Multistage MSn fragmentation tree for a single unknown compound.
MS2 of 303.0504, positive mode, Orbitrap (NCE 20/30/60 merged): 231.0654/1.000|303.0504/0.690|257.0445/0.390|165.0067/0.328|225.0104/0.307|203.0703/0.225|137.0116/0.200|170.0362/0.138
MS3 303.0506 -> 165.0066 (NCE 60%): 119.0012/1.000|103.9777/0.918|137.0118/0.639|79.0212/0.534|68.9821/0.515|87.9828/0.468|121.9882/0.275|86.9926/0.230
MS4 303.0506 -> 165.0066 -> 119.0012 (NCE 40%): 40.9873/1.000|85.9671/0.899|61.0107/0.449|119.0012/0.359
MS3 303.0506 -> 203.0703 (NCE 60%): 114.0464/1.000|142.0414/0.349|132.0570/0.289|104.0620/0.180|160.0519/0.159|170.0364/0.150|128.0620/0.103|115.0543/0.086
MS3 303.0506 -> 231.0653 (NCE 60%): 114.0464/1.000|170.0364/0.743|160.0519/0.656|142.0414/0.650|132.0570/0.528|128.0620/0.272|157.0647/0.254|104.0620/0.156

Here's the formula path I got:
C15H11O7+ -(C3O4)-> C12H11O3+
C15H11O7+ -(C2O3)-> C13H11O4+
ADDUCT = [M+H-H2O]+
FORMULA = C15H12O8
CLASS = Benzenoids > Benzene and substituted derivatives > Benzoic acids and derivatives
SMILES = COc1cc(O)c(C(=O)O)c(-c2c(C)cc(C(=O)O)oc2=O)c1
NAME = alternarian acid
